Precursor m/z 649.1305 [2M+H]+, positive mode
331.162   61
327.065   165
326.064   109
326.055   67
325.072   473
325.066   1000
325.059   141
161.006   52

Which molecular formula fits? C14H16N2O3S2. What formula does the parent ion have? C28H33N4O6S4+. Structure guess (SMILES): NS(=O)(=O)CC1CCN(C(=O)c2cc3ccccc3s2)C1. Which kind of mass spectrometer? Bruker timsTOF Pro 2. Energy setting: 20 eV. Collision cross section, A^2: 236.3.
